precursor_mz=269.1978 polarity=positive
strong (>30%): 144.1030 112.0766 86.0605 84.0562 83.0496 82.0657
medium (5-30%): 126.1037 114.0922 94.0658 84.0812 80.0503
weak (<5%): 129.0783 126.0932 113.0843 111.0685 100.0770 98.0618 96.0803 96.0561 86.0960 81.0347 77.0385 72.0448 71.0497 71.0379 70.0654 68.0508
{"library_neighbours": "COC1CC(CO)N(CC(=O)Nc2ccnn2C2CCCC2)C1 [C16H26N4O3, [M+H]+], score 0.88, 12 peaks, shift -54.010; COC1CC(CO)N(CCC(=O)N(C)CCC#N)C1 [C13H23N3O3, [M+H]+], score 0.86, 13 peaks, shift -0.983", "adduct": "[M+H]+", "formula": "C13H24N4O2", "fragments": "144.1030 C7H14NO2+; 112.0766 C6H10NO+; 86.0605 C4H8NO+; 84.0562 C3H6N3+; 82.0657 C5H8N+", "smiles": "CCCn1c(C)nnc1CN1CC(OC)CC1CO", "name": "[(2S,4S)-4-methoxy-1-[(5-methyl-4-propyl-4H-1,2,4-triazol-3-yl)methyl]pyrrolidin-2-yl]methanol", "instrument": "Bruker timsTOF Pro 2", "collision_energy": "60 eV", "ccs": "162.0"}
